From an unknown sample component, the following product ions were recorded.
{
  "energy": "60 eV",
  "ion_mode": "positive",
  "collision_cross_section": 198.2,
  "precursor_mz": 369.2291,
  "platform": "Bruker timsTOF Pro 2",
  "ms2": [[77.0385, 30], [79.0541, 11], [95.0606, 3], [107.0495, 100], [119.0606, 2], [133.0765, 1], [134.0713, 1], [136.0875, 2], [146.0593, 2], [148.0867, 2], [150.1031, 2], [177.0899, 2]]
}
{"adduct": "[M+H]+", "formula": "C21H28N4O2", "smiles": "Cn1cc(C2NC(=O)CCC2NCc2cccc(OC3CCCC3)c2)cn1"}
